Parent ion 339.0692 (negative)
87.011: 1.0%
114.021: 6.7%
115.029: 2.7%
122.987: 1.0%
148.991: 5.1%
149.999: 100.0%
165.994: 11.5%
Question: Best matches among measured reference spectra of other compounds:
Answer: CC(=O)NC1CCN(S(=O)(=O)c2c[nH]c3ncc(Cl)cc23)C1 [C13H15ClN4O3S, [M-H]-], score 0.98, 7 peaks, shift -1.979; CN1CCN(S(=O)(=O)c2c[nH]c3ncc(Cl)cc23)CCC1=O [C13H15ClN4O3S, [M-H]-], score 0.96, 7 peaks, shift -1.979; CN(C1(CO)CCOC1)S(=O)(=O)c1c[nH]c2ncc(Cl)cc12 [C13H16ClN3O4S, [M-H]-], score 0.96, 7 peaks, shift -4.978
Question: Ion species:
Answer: [M-H]-
Question: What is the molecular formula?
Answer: C14H17ClN4O2S
Question: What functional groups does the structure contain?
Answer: secondary amine; sulfonamide; pyridine; pyrrolidine; aryl chloride
Question: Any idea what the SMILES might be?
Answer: O=S(=O)(c1c[nH]c2ncc(Cl)cc12)N1CCC2(CCCN2)C1
Question: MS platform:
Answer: Bruker timsTOF Pro 2
Question: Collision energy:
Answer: 60 eV
Question: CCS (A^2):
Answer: 170.8
